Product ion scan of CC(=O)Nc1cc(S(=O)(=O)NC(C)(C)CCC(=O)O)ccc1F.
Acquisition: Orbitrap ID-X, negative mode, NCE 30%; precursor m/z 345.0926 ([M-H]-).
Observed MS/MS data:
strong (>30%): 211.018 / 231.024
medium (5-30%): 189.013 / 281.097 / 307.076 / 325.086 / 345.093
weak (<5%): 301.102 / 303.082
